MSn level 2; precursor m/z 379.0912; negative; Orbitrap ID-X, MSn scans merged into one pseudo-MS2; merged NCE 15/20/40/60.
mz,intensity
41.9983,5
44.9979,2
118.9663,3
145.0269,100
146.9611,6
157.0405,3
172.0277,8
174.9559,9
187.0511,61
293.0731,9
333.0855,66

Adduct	[M+HCOO]-
Neutral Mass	334.0929
Precursor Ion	C18H14F3N2O4-
Fragments	333.0855 C17H12F3N2O2-; 187.0511 C10H7N2O2-; 145.0269 C7H4F3-
Neutral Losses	CH2O2 (formic acid from the adduct) to 333.0855
Diagnostic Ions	41.9983 = cyanate
Formula	C17H13F3N2O2
Rdbe	11
Groups	amide, lactam, benzene ring, trifluoromethyl
Smiles	CN1C(=O)Cc2cc(NC(=O)c3ccccc3C(F)(F)F)ccc21
